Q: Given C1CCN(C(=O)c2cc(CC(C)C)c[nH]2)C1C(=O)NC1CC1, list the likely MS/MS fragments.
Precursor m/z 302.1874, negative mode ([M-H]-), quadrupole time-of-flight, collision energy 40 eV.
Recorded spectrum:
(84.0457,7%)(C4H6NO-)  (114.0550,68%)  (118.0649,8%)(C8H8N-)  (122.0975,48%)(C8H12N-)  (147.0936,6%)(C9H11N2-)  (151.0885,7%)(C8H11N2O-)  (153.1035,100%)(C8H13N2O-)  (165.1025,8%)(C9H13N2O-)  (176.0875,4%)  (189.0198,2%)  (205.1239,8%)  (205.1347,46%)(C12H17N2O-)  (217.0970,81%)(C12H13N2O2-)  (219.1515,39%)(C13H19N2O-)  (245.1335,15%)  (256.1476,6%)(C15H18N3O-)
